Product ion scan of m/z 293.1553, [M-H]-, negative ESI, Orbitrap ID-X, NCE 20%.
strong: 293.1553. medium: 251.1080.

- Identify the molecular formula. C13H22N6S
- Structure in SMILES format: CCCNc1nc(SCCC)nc2c1cnn2CCN
